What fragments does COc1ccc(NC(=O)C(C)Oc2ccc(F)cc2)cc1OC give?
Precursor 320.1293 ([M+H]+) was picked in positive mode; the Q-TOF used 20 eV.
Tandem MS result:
[
mass = 139.0559, relInt = 64, id = C8H8FO+
mass = 153.0790, relInt = 15, id = C8H11NO2+
mass = 154.0868, relInt = 38
mass = 177.0791, relInt = 100
mass = 180.1026, relInt = 16
mass = 208.0975, relInt = 75
mass = 209.1050, relInt = 95, id = C11H15NO3+
mass = 320.1293, relInt = 24, id = C17H19FNO4+
]
